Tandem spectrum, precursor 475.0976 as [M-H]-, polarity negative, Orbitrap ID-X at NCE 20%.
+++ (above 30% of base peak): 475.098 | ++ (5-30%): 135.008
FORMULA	C25H20N2O6S
SMILES	COc1ccc(OC)c(C2C(C(=O)c3ccco3)=C(O)C(=O)N2c2nc3ccc(C)cc3s2)c1
NAME	5-(2,5-dimethoxyphenyl)-4-(2-furoyl)-3-hydroxy-1-(6-methyl-1,3-benzothiazol-2-yl)-1,5-dihydro-2H-pyrrol-2-one
